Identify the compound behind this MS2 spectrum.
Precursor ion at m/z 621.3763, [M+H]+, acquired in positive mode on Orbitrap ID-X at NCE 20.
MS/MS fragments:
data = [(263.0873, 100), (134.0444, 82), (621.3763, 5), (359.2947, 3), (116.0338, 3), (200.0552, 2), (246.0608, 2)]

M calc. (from [M+H]+): 621.3763 - 1.0073 = 620.3690 Da
My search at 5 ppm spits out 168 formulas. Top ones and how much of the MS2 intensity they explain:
C26H50ClFN10O4 +0.2 ppm, 99%
C25H50FN10O5P +0.5 ppm, 100%
C30H53FN2O10 +1.0 ppm, 100%
C25H58FN6O4PS2 +1.2 ppm, 99%
C33H52N2O9 +2.8 ppm, 100%
Parsimony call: C33H52N2O9 (+2.8 ppm, RDBE 9) beats C30H53FN2O10, which covers the fragments equally but needs more heteroatom kinds.
Fragment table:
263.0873 C9H15N2O7+, loss of C24H38O2
134.0444 C4H8NO4+, loss of C29H45NO5
Bond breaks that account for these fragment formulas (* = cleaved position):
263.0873 *OC(=O)C(CC(=O)O)NC(=O)CCC(N)C(=O)O
134.0444 *NC(CC(=O)O)C(=O)O*
Identity: GSTO-IN-2, C33H52N2O9, structure C(CC(=O)NC(CC(=O)O)C(=O)OC1CCC2(C)C(CCC3C2CCC2(C)C(C(C)CCC(=O)O)CCC32)C1)C(N)C(=O)O.
